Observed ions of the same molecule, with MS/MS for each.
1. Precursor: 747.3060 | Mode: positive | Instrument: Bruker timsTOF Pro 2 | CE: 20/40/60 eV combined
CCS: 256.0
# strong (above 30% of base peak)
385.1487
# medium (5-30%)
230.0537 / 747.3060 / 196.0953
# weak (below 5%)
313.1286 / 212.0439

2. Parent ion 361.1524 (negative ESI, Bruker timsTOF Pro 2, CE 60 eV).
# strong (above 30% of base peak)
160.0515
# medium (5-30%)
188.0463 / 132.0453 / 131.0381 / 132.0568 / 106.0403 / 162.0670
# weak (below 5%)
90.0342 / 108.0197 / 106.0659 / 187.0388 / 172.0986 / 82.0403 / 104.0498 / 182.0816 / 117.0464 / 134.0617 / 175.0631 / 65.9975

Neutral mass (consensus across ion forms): 362.1584 from 747.3060 as [2M+Na]+; 362.1597 from 361.1524 as [M-H]-
formula	C17H22N4O5
fragments	from the [2M+Na]+ precursor, 385.1487 C17H22N4NaO5+, 196.0953 C8H15NNaO3+
smiles	Cc1[nH]c2ccnn2c(=O)c1CC(=O)N(CCC(=O)O)CC1CCCO1
